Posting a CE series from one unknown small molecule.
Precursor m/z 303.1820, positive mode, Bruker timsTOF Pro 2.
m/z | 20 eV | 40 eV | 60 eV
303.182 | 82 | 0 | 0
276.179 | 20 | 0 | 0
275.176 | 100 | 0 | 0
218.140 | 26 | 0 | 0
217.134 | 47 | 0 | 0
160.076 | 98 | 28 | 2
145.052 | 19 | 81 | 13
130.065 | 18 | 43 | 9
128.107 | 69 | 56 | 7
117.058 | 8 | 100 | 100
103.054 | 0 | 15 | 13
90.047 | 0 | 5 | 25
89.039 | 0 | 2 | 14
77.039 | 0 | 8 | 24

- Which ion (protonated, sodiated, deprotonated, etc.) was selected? [M+H]+
- Top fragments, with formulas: 128.107 C7H14NO+; 90.047 C7H6+; 89.039 C7H5+; 77.039 C6H5+
- What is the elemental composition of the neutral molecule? C16H22N4O2
- What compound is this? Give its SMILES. COc1cccc(-n2cc(CN3CC(C)OC(C)C3)nn2)c1
